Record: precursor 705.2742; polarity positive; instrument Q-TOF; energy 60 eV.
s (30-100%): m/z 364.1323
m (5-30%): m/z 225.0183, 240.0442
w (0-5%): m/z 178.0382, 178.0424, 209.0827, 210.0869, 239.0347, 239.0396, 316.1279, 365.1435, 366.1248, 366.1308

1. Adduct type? [2M+Na]+
2. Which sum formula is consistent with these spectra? C16H19N7S
3. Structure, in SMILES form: C=CCn1c(SCc2ncnn2CCC)nnc1-c1cccnc1
